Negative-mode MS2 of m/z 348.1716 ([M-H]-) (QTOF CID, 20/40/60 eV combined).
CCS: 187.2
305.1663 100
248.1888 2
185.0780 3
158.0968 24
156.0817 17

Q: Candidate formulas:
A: C21H23N3O2 (-0.4 ppm), C11H21F2N9O2 (+0.7 ppm), C15H28ClF4NO (-1.9 ppm), C13H24FN5O5 (+7.8 ppm); 37 CHNOPSFCl formulas within 10 ppm
Q: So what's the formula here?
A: C21H23N3O2
Q: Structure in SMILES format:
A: c1(CCC(=O)NC(C)(C(N)=O)c2ccccc2)cn(C)c2ccccc12
